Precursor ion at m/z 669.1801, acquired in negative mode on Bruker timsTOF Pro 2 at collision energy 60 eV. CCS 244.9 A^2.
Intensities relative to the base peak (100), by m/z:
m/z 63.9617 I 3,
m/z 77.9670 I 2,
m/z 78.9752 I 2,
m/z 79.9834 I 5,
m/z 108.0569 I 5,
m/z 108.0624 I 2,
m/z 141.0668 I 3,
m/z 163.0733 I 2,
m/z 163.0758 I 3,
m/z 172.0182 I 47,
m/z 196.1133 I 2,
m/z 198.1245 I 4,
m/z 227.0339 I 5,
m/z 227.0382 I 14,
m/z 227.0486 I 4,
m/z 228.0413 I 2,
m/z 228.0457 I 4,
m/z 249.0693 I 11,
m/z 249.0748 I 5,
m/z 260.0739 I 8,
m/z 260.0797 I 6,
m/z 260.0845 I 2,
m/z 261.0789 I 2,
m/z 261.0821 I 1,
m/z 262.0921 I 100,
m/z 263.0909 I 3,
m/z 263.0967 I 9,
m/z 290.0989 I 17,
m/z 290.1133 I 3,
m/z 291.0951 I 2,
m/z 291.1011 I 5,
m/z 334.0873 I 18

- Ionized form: [2M-H]-
- What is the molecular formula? C15H17N3O4S
- Give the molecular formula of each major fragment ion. 172.0182 C5H6N3O2S-, 108.0569 C5H6N3-
- What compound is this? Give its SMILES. CC(C)c1ccc(C(=O)O)cc1S(=O)(=O)NCc1cccnn1
